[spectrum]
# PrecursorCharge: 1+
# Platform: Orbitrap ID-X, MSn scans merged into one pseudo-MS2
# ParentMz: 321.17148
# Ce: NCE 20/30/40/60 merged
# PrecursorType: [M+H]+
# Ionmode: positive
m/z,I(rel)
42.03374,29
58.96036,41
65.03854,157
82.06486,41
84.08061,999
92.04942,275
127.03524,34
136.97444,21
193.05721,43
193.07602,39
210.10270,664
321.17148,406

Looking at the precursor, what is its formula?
C19H21N4O+
Can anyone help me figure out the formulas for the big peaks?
210.10270 C13H12N3+; 92.04942 C6H6N+; 84.08061 C5H10N+
What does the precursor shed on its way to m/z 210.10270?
C6H9NO
Empirical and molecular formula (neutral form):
C19H20N4O
Compute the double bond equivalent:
12
What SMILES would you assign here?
CN1CCCC1C(=O)Nc1ccc(-c2nc3ccccc3[nH]2)cc1
